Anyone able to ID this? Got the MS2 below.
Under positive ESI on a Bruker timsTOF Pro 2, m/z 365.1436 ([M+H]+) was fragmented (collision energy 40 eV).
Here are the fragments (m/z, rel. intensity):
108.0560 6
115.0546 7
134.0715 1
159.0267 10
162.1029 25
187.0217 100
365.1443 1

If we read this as [M+H]+, the neutral should be 365.1436 - 1.0073 = 364.1363 Da.
10 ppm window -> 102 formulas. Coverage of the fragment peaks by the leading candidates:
C14H19F3N4O4 +1.3 ppm, 100%
C20H20N4OS +1.5 ppm, 100%
C12H16N10O4 +2.0 ppm, 100%
C10H21N8O5P -2.6 ppm, 100%
Candidates C20H20N4OS and C12H16N10O4 share identical fragment coverage; final call C20H20N4OS (+1.5 ppm, RDBE 13).
Which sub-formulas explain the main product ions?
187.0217 C11H7OS+, loss of C9H14N4
162.1029 C9H12N3+, loss of C11H9NOS
159.0267 C10H7S+, loss of C10H14N4O
108.0560 C5H6N3+, loss of C15H15NOS
Fragment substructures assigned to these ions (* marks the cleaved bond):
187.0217 *C(=O)c1cscc1-c1ccccc1
162.1029 *CC1CCCN1c1cccnn1
159.0267 *c1cscc1-c1ccccc1
108.0560 *CN(*)c1cccnn1
Identified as c1scc(-c2ccccc2)c1C(=O)NCC1CCCN1c1cccnn1 (molecular formula C20H20N4OS).
